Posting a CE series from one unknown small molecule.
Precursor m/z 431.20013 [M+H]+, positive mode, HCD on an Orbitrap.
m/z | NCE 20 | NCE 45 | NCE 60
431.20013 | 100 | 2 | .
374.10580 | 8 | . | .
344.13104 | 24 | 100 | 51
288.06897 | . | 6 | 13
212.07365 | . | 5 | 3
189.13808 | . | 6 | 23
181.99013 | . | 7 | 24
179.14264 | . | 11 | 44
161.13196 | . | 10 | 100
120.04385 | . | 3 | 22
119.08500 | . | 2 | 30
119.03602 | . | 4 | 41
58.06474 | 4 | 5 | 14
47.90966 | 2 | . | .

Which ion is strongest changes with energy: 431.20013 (C23H31N2O4S+) at the low end, 161.13196 (C12H17+) at the high end.
- What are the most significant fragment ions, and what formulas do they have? 344.13104 C19H22NO3S+, 288.06897 C15H14NO3S+, 181.99013 C7H4NO3S+, 161.13196 C12H17+, 120.04385 C7H6NO+, 119.03602 C7H5NO+, 58.06474 C3H8N+
- Chemical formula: C23H30N2O4S
- What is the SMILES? Cc1cc(C(C)(C)C)cc(S(=O)(=O)Nc2ccc(C(=O)N3CCOCC3)cc2)c1C
